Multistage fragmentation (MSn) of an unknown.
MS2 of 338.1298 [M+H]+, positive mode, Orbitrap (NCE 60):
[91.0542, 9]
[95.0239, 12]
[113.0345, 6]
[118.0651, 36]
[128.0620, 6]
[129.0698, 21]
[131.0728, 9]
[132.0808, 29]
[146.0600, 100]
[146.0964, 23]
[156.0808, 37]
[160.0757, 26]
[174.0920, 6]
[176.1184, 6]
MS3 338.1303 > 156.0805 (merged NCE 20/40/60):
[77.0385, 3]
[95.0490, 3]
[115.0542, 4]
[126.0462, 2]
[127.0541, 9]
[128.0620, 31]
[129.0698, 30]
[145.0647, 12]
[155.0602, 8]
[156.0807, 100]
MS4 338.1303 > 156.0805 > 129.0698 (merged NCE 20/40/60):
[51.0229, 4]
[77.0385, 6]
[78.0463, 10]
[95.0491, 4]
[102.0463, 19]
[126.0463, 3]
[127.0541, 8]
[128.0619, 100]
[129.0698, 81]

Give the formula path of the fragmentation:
C19H17FN3O2+ -(C8H7FN2O2)-> C11H10N+ -(CHN)-> C10H9+
Molecular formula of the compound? C19H16FN3O2
Structure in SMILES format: O=C1Cc2cc(CCCc3nc(-c4ccc(F)cc4)no3)ccc2N1
